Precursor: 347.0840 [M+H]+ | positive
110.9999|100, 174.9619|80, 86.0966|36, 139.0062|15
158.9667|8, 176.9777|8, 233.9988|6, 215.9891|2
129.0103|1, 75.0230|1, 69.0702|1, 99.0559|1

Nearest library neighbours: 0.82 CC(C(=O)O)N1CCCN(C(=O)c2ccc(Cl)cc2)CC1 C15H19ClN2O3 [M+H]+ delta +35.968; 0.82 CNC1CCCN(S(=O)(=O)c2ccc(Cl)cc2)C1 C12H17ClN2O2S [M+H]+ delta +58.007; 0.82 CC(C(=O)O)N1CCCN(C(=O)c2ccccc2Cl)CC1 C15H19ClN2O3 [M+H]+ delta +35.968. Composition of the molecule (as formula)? C14H19ClN2O4S. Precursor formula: C14H20ClN2O4S+. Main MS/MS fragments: 174.9619 C6H4ClO2S+; 110.9999 C6H4Cl+; 86.0966 C5H12N+. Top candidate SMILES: CC1(C)CC1NC(=O)C(CO)NS(=O)(=O)c1ccc(Cl)cc1. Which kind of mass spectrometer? Bruker timsTOF Pro 2. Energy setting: 40 eV. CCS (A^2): 180.7.
